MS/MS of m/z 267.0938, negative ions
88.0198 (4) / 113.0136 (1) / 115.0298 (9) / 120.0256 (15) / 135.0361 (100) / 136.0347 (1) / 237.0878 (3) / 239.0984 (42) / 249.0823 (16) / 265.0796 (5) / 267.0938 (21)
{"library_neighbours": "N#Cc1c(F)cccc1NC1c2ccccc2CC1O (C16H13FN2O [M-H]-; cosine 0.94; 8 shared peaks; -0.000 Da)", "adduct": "[M-H]-", "formula": "C16H13FN2O", "fragments": "249.0823 C16H10FN2-; 239.0984 C15H12FN2-; 135.0361 C7H4FN2-", "neutral_losses": "H2O (water) to 249.0823; CO (carbon monoxide) to 239.0984", "groups": "alcohol, aniline nitrogen, nitrile, benzene ring, aryl fluoride", "name": "5-fluoro-2-{[(1R,2S)-2-hydroxy-2,3-dihydro-1H-inden-1-yl]amino}benzonitrile", "smiles": "OC1Cc2ccccc2C1Nc1ccc(F)cc1C#N", "instrument": "Bruker timsTOF Pro 2", "collision_energy": "stepped 20/40/60 eV", "ccs": "160.6"}
